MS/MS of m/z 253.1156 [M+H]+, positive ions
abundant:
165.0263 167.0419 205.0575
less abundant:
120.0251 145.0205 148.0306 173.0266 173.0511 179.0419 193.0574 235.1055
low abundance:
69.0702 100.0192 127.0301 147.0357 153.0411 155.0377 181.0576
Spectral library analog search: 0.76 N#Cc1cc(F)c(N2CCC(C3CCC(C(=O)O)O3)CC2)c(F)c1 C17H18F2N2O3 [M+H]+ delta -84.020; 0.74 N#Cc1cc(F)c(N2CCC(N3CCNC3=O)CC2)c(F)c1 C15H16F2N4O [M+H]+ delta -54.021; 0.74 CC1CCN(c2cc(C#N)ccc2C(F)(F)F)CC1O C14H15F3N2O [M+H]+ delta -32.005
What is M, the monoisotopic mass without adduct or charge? 252.1074
Formula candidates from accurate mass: C15H18ClF (+0.9 ppm), C11H19F2O2P (-3.0 ppm), C13H14F2N2O (+3.6 ppm), C6H11F3N8 (+9.7 ppm), C10H18F2N2OS (-9.8 ppm); 15 CHNOPSFCl formulas within 10 ppm
What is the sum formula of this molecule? C13H14F2N2O
Fragment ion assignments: 235.1055 C13H13F2N2+, 205.0575 C11H7F2N2+, 193.0574 C10H7F2N2+, 167.0419 C8H5F2N2+, 165.0263 C8H3F2N2+
What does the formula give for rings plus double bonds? 7
Propose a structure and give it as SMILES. CC(O)C1CCN(c2c(F)cc(C#N)cc2F)C1
MS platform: Bruker timsTOF Pro 2
Which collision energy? 40 eV
